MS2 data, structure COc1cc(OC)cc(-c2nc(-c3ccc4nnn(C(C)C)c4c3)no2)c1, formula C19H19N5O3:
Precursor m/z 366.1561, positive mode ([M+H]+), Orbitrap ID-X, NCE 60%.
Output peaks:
Strong: 161.0459, 266.0672. Medium: 155.0703, 165.0548, 309.0858 [C15H11N5O3+], 324.1093 [C16H14N5O3+], 122.0363 [C7H6O2+], 281.0909, 145.0510. Weak: 125.0598 [C7H9O2+], 133.0398, 103.0417, 95.0492 [C6H7O+], 137.0599 [C8H9O2+].
